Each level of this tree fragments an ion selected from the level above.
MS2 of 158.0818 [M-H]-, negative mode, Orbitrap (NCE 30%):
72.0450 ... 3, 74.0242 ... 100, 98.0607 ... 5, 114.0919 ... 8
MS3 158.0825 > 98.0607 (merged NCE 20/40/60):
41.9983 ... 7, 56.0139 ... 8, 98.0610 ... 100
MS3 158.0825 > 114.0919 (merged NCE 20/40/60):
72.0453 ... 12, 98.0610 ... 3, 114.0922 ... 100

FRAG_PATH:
C7H12NO3- -(C2H4O2)-> C5H8NO-
C7H12NO3- -(CO2)-> C6H12NO-
What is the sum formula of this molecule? C7H13NO3. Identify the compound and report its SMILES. CC(C)CC(=O)NCC(=O)O. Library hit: N-Isovaleroylglycine. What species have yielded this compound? Homo sapiens.
